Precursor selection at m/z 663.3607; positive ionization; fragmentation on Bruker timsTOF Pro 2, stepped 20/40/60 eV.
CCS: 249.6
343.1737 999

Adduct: [2M+Na]+
Formula: C16H24N4O3
Fragments: 343.1737 C16H24N4NaO3+
Rdbe: 7
